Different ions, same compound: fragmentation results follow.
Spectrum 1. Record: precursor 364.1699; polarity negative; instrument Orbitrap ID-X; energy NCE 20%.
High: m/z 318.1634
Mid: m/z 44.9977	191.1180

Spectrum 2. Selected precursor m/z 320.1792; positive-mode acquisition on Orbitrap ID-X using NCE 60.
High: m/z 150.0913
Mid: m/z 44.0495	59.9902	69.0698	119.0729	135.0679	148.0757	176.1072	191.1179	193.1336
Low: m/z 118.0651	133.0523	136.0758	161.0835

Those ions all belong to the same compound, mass 319.1717 from 364.1699 as [M+HCOO]-; 319.1719 from 320.1792 as [M+H]+.
Question: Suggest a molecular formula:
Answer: C17H25N3OS
Question: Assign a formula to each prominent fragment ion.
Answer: from the [M+H]+ precursor, 193.1336 C11H17N2O+; 150.0913 C9H12NO+; 135.0679 C8H9NO+; 119.0729 C8H9N+; 69.0698 C5H9+
Question: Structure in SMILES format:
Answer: N1(C(=S)NC2CCCC2)CCN(c2cccc(OC)c2)CC1
